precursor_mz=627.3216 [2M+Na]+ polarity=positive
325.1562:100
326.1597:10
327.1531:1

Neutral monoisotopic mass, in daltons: 302.1664
Elemental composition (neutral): C14H26N2O3S
Formula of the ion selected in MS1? C28H52N4NaO6S2+
MS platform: Bruker timsTOF Pro 2
Energy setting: 40 eV
Collision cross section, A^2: 240.9
